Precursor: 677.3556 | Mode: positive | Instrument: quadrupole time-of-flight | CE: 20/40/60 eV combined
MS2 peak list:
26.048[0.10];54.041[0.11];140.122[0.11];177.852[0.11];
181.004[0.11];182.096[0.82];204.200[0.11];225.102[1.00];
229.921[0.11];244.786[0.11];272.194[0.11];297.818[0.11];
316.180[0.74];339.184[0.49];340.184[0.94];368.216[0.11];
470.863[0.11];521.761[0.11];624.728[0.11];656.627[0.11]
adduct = [2M+H]+
formula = C19H22N4O2
name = 3-acetamido-N-{1-[4-(pyridin-4-yl)phenyl]ethyl}azetidine-1-carboxamide
smiles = N1(C(=O)NC(C)c2ccc(-c3ccncc3)cc2)CC(NC(C)=O)C1
